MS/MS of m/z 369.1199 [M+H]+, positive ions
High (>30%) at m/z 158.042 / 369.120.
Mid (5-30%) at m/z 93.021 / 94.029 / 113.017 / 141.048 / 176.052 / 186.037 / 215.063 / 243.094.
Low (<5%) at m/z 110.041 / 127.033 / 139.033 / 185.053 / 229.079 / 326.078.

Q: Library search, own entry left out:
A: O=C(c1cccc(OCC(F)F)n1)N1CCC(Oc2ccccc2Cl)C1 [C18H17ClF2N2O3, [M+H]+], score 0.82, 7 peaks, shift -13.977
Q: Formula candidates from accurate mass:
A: C16H18F2N4O2S (+2.1 ppm), C12H18F2N4O7 (-4.7 ppm), C14H17F5N4S (+8.7 ppm); 126 CHNOPSFCl formulas within 10 ppm
Q: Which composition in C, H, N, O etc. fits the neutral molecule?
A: C16H18F2N4O2S
Q: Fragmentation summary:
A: 186.037 C8H6F2NO2+; 158.042 C7H6F2NO+; 94.029 C5H4NO+
Q: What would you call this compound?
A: 1-[6-(2,2-difluoroethoxy)pyridine-2-carbonyl]-4-(1,3-thiazol-2-yl)-1,4-diazepane
Q: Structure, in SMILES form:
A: O=C(c1cccc(OCC(F)F)n1)N1CCCN(c2nccs2)CC1
Q: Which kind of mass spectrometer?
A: Bruker timsTOF Pro 2
Q: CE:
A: stepped 20/40/60 eV
Q: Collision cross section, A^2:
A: 174.0
